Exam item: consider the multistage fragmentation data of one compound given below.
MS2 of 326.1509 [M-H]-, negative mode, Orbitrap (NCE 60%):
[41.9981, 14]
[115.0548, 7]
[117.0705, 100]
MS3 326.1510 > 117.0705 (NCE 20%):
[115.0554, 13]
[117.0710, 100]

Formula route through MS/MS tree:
C18H20N3O3- -(C9H11N3O3)-> C9H9-
{"formula": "C18H21N3O3", "smiles": "CC(C)n1ccc(C(=O)N2CC(C(=O)O)C(c3ccccc3)C2)n1"}
